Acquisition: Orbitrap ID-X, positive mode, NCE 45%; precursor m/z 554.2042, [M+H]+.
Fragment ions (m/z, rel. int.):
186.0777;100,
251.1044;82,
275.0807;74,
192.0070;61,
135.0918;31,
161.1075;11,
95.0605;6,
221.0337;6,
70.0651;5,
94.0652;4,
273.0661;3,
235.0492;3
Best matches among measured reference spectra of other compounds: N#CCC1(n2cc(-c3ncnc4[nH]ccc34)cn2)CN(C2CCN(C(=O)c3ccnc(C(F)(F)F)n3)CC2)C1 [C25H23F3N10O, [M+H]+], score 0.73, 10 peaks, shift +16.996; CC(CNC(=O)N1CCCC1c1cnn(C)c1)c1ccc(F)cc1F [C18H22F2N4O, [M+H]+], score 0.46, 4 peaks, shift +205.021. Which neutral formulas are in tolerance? C16H32F4N9O4PS (-0.4 ppm), C26H23F4N9O (+1.4 ppm), C25H42Cl2NO4PS (+3.6 ppm); 233 CHNOPSFCl formulas within 5 ppm. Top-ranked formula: C26H23F4N9O. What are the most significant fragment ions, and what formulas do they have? 275.0807 C12H11F4N2O+; 221.0337 C8H5F4N2O+; 192.0070 C7H2F4NO+; 186.0777 C9H8N5+; 161.1075 C10H13N2+; 135.0918 C8H11N2+; 95.0605 C5H7N2+; 70.0651 C4H8N+. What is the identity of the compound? Itacitinib. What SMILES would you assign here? N#CCC1(n2cc(-c3ncnc4[nH]ccc34)cn2)CN(C2CCN(C(=O)c3ccnc(C(F)(F)F)c3F)CC2)C1.
